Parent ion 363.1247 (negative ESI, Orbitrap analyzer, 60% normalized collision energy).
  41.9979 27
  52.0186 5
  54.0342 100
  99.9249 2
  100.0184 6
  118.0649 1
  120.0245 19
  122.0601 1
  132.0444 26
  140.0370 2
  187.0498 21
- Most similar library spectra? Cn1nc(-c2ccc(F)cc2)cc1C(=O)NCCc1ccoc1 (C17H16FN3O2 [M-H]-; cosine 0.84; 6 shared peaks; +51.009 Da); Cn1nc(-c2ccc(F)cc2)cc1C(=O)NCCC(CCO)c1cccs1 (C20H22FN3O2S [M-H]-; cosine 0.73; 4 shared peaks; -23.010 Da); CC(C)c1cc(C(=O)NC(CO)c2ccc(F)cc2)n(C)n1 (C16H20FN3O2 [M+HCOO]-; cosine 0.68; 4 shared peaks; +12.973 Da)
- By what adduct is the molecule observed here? [M-H]-
- Empirical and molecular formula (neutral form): C20H17FN4O2
- Fragment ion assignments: 132.0444 C8H6NO-, 54.0342 C3H4N-, 41.9979 CNO-
- Functional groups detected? amide, lactam, benzene ring, pyrazole, aryl fluoride
- Structure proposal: Cn1nc(-c2ccc(F)cc2)cc1C(=O)Nc1ccc2c(c1)C(=O)NCC2
